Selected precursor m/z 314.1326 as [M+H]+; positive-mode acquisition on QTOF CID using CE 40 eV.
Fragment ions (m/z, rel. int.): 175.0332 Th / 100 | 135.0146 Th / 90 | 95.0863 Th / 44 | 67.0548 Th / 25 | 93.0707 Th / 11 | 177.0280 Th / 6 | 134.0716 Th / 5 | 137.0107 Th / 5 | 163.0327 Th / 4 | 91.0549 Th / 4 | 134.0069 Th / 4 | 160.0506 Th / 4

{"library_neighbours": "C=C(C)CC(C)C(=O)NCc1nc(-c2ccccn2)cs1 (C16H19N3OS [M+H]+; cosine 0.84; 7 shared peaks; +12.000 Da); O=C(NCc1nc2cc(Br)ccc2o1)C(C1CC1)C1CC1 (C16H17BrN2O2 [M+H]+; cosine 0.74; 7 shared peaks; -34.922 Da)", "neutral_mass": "313.1249", "formula": "C17H19N3OS", "smiles": "O=C(NCc1nc(-c2ccccn2)cs1)C(C1CC1)C1CC1"}
